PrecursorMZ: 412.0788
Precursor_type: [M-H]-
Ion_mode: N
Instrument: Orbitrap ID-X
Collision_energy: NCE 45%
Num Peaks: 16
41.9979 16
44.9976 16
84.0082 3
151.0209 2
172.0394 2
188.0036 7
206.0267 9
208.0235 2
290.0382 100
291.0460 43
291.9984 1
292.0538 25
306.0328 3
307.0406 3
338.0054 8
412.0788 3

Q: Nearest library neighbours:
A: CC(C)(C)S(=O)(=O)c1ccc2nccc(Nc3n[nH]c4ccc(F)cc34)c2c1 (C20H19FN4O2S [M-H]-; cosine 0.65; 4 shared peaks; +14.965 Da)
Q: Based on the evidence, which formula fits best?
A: C20H19N3O3S2
Q: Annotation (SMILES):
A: CC(C)(C)S(=O)(=O)c1cc2c(Nc3ccc4scnc4c3)ccnc2cc1O
Q: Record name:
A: 4-(benzo[d]thiazol-5-ylamino)-6-(tert-butylsulfonyl)quinolin-7-ol
